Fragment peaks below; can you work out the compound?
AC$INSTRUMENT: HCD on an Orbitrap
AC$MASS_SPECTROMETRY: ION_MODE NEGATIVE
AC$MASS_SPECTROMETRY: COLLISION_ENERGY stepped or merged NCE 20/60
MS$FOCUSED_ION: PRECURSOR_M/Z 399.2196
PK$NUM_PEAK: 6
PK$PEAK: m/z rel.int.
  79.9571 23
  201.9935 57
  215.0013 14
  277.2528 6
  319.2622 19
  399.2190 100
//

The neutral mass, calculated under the [M-H]- assumption, is 399.2196 + 1.0073 = 400.2269 Da.
Within 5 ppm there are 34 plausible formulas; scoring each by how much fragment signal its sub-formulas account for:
C23H33N2O2P -2.7 ppm, 59%
C19H38F2O2S2 -3.1 ppm, 59%
C21H36O5S -3.7 ppm, 84%
Result: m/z 79.9571 explained (O3S-, C21H36O5S); not explained (C23H33N2O2P).
Preferred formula C21H36O5S -- -3.7 ppm, RDBE 4, strongest fragment support.
Proposed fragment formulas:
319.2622 C21H35O2-, loss of sulfur trioxide (O3S)
277.2528 C19H33O-, loss of C2H2O4S
215.0013 C8H7O5S-, loss of C13H28
201.9935 C7H6O5S-, loss of C14H29
79.9571 O3S-, loss of C21H35O2; SO3 radical anion
Which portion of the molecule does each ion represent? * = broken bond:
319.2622 *Oc1cc(O)cc(CCCCCCCCCCCCC(C)C)c1
215.0013 *CCc1cc(O)cc(OS(=O)(=O)O)c1
201.9935 *Cc1cc(O)cc(OS(=O)(=O)O)c1
79.9571 *S(=O)(=O)O
Chemical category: Arylsulfates
Reported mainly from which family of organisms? Streptomycetaceae
We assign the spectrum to Panosialin wA, formula C21H36O5S, SMILES CC(C)CCCCCCCCCCCCc1cc(O)cc(OS(=O)(=O)O)c1.
